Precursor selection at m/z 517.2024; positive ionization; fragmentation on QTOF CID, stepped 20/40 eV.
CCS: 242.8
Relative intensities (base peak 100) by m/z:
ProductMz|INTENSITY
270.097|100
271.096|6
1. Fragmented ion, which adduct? [2M+Na]+
2. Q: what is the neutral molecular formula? C11H13N5O2
